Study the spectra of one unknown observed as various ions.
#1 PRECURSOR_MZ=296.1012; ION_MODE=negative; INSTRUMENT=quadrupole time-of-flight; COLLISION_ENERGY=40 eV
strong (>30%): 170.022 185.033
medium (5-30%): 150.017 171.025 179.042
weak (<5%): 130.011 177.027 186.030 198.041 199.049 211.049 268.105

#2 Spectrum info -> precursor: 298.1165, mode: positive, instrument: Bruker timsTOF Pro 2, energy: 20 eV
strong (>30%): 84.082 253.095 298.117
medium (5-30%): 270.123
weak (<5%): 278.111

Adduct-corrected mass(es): 297.1085 from 296.1012 as [M-H]-, 297.1092 from 298.1165 as [M+H]+.
1. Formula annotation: C14H14F3N3O
2. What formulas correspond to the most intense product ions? from the [M+H]+ precursor, 270.123 C13H15F3N3+, 253.095 C13H12F3N2+, 84.082 C5H10N+
3. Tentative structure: N#Cc1ccc(NC2CCCCNC2=O)cc1C(F)(F)F
